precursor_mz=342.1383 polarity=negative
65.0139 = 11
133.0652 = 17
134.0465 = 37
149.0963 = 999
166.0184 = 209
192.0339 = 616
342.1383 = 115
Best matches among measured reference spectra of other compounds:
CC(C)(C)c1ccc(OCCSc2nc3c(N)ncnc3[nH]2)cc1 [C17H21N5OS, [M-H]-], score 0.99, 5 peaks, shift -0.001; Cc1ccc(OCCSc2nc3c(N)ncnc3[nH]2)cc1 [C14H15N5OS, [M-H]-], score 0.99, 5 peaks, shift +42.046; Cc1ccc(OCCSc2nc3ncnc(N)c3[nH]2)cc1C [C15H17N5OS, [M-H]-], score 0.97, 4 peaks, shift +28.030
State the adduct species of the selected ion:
[M-H]-
Best-fit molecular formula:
C17H21N5OS
What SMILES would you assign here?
Nc1ncnc2nc(SCCOc3cc(C)ccc3C(C)C)[nH]c12
Which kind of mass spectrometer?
Orbitrap ID-X
Collision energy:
NCE 20/30/60 merged
